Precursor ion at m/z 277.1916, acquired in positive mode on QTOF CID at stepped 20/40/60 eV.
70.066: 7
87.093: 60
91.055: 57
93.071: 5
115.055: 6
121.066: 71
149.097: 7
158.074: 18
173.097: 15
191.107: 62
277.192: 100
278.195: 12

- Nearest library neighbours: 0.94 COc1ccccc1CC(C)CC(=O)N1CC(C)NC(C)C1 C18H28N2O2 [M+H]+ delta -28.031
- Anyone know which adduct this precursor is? [M+H]+
- What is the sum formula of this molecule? C16H24N2O2
- Do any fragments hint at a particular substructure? 91.055 = benzyl/tropylium; 70.066 = pyrrolinium (proline/pyrrolidine immonium)
- Anyone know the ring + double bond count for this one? 6
- Suggested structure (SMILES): C(c1ccccc1OC)C(C)CC(=O)N1CCC(N)C1
- Compound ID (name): 1-[(3R)-3-aminopyrrolidin-1-yl]-4-(2-methoxyphenyl)-3-methylbutan-1-one
